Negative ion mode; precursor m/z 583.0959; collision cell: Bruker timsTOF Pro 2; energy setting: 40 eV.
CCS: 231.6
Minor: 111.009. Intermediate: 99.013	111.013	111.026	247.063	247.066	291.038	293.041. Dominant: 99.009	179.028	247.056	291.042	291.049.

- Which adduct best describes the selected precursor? [2M-H]-
- Composition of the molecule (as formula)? C13H12N2O4S
- Annotation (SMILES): COc1ccc2nc(N3CC(C(=O)O)CC3=O)sc2c1
